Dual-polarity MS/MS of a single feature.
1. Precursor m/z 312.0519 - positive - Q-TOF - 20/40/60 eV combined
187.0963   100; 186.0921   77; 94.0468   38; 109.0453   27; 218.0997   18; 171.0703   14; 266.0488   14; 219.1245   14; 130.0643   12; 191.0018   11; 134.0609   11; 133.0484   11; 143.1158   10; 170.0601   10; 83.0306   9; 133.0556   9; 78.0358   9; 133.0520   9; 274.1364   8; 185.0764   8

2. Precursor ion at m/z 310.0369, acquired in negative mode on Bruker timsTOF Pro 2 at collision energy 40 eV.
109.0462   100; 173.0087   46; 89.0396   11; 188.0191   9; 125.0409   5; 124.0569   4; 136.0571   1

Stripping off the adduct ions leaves 311.0446 from 312.0519 as [M+H]+, 311.0442 from 310.0369 as [M-H]-.
{"formula": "C11H12F3NO4S", "fragments": "from the [M+H]+ precursor, 266.0488 C10H11F3NO2S+; 109.0453 C7H6F+; 94.0468 C3H6F2N+", "smiles": "Cc1ccc(S(=O)(=O)NC(CC(F)F)C(=O)O)cc1F"}
